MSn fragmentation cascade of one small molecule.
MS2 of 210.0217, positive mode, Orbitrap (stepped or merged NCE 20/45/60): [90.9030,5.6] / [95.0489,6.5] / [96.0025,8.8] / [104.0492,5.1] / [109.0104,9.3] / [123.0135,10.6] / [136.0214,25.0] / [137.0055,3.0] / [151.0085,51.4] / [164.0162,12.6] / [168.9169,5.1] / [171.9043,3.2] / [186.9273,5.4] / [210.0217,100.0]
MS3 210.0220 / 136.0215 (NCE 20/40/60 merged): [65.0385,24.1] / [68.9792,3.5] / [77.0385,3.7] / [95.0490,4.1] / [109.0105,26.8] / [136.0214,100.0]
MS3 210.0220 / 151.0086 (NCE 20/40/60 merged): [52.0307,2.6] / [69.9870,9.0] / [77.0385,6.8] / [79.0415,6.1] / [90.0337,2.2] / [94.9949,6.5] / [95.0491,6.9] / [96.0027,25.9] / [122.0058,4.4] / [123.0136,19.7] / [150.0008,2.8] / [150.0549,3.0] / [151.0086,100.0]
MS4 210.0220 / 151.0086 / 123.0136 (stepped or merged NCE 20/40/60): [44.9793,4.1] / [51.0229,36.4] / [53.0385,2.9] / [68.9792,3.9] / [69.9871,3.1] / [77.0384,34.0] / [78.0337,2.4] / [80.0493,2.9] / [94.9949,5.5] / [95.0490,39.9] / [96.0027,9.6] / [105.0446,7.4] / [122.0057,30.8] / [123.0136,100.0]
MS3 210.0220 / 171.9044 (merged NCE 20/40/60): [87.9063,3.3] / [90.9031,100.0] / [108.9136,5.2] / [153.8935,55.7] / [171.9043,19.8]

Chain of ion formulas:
C9H8NO3S+, minus C2H2O3 gives C7H6NS+
C9H8NO3S+, minus C2H3O2 gives C7H5NOS+, minus CO gives C6H5NS+
1. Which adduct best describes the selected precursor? [M+H]+
2. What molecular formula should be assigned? C9H7NO3S
3. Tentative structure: C(C(=O)O)n1sc(=O)c2ccccc21
